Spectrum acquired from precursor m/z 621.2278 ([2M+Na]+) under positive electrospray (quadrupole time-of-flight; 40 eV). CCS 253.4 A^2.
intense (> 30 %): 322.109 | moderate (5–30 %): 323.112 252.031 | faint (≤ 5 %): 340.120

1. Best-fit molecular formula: C14H21NO4S
2. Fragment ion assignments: 322.109 C14H21NNaO4S+; 252.031 C9H11NNaO4S+
3. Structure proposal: CCC(C)(C)NS(=O)(=O)c1ccc2c(c1)OCCCO2
